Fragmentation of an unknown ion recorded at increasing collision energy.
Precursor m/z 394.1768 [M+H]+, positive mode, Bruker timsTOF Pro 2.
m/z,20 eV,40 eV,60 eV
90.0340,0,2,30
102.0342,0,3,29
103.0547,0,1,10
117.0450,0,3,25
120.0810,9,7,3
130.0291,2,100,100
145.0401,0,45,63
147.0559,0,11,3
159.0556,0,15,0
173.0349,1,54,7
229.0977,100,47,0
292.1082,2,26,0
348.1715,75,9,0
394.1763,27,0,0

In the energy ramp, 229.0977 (C13H13N2O2+) starts as the base peak and 130.0291 (C8H4NO+) ends as it.
{"fragments": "348.1715 C21H22N3O2+, 292.1082 C17H14N3O2+, 229.0977 C13H13N2O2+, 173.0349 C9H5N2O2+, 159.0556 C9H7N2O+, 147.0559 C8H7N2O+, 145.0401 C8H5N2O+, 130.0291 C8H4NO+", "formula": "C22H23N3O4", "smiles": "CC(C)Cn1nc(C(=O)Nc2cccc(C(C)C(=O)O)c2)c2ccccc2c1=O"}
